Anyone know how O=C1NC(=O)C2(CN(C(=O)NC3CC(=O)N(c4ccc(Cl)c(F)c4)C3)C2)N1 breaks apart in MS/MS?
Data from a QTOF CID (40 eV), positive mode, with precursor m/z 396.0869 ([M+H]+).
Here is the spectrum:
strong (>30%): 212.0281
medium (5-30%): 184.0334 168.0409 149.0634 148.0570
weak (<5%): 156.0009 142.0611
Collision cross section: 191.7
